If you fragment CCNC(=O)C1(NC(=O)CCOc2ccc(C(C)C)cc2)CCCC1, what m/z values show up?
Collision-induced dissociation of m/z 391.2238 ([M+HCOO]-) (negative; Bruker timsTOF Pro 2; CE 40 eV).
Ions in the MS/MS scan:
strong (>30%): 135.0816 [C9H11O-] 209.1290 [C11H17N2O2-]
medium (5-30%): 191.1188 [C11H15N2O-]
weak (<5%): 120.0586 [C8H8O-] 163.0875 [C9H11N2O-]
